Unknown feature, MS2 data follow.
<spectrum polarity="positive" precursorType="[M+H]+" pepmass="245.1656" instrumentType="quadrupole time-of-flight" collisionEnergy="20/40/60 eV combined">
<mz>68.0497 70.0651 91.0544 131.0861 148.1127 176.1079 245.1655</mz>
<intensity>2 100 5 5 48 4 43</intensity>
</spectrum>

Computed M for [M+H]+: 245.1656 - 1.0073 = 244.1583
Exam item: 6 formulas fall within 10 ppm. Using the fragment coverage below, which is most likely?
C12H21FN2O2 -1.6 ppm, 62%
C15H20N2O +3.1 ppm, 100%
C13H25O2P -3.7 ppm, 0%
C14H25ClO -4.4 ppm, 0%
C8H17FN8 +9.4 ppm, 98%
Both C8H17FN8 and C15H20N2O rationalize the MS/MS pattern to the same extent, and the correct formula is C15H20N2O (+3.1 ppm, RDBE 7).
Explained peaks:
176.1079 C11H14NO+, loss of C4H7N
148.1127 C10H14N+, loss of C5H7NO
131.0861 C10H11+, loss of C5H10N2O
91.0544 C7H7+, loss of C8H14N2O; benzyl/tropylium
70.0651 C4H8N+, loss of C11H13NO; pyrrolinium (proline/pyrrolidine immonium)
Assigned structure O=C(C1CCCN1)N1CCC(c2ccccc2)C1; molecular formula C15H20N2O.
